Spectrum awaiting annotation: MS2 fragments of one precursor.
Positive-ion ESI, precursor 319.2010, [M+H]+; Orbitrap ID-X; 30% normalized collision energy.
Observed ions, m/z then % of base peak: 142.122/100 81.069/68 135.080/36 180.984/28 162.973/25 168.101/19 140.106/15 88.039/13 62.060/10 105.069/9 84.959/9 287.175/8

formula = C18H26N2O3
rdbe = 7
smiles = COCC(NC(=O)N1CCOCC2(CCC2)C1)c1ccccc1
